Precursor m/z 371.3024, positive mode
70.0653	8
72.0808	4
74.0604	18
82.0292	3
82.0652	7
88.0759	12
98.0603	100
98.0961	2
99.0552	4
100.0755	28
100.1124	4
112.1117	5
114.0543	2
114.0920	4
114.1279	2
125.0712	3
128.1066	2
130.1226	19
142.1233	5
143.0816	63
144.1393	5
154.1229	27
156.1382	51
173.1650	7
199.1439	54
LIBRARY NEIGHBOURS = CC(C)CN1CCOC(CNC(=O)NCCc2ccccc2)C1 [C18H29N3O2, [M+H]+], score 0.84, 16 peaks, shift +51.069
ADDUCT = [M+H]+
NEUTRAL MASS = 370.2944
CANDIDATE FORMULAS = C19H38N4O3 (+2.0 ppm), C19H38F4N2 (-5.4 ppm), C12H35FN10O2 (+6.1 ppm), C17H37F3N4O (+8.6 ppm), C24H38N2O (-8.9 ppm); 8 CHNOPSFCl formulas within 10 ppm
FORMULA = C19H38N4O3
FRAGMENTS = 199.1439 C10H19N2O2+, 156.1382 C9H18NO+, 154.1229 C9H16NO+, 143.0816 C6H11N2O2+, 130.1226 C7H16NO+, 100.0755 C5H10NO+, 98.0603 C5H8NO+, 74.0604 C3H8NO+
DIAGNOSTIC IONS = 100.0755 = methylene-morpholinium
GROUPS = tertiary amine; urea; morpholine
SMILES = CC(C)CN1CCOC(CNC(=O)NCC2CN(CC(C)C)CCO2)C1
NAME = 1,3-bis({[4-(2-methylpropyl)morpholin-2-yl]methyl})urea
INSTRUMENT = Bruker timsTOF Pro 2
COLLISION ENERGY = 60 eV
CCS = 198.5
